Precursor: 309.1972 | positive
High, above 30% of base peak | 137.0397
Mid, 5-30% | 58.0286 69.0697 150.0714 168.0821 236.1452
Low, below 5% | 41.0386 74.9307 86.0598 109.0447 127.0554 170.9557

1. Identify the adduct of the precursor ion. [M+H]+
2. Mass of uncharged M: 308.1900
3. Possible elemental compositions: C17H25FN2O2 (-0.3 ppm), C10H25FN8S (-2.5 ppm), C19H29ClO (-2.5 ppm), C12H26ClFN6 (+2.5 ppm); 8 CHNOPSFCl formulas within 5 ppm
4. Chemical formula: C17H25FN2O2
5. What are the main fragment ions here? 236.1452 C14H19FNO+; 150.0714 C9H9FN+; 137.0397 C8H6FO+
6. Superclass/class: Benzenoids > Benzene and substituted derivatives > Toluenes
7. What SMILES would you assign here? N(C)(C(=O)c1ccc(F)c(C)c1)C(CN1CC(O)C1)C(C)C
8. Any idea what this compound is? CCR2 antagonist 3
9. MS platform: Orbitrap ID-X
10. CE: 60% (normalized)
